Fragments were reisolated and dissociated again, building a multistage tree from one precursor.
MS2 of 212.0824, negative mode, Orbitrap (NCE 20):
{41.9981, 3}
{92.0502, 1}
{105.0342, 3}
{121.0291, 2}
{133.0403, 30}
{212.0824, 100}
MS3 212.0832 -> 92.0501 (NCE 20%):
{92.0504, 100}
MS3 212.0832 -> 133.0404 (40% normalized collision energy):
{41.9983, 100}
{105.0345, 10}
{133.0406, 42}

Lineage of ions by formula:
C12H10N3O- -(C6H4N2O)-> C6H6N-
C12H10N3O- -(C5H5N)-> C7H5N2O-
{"adduct": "[M-H]-", "formula": "C12H11N3O", "class": "Pyridines and derivatives / Pyridinecarboxylic acids and derivatives", "smiles": "c1cc(C(=O)NNc2ccccc2)ccn1"}
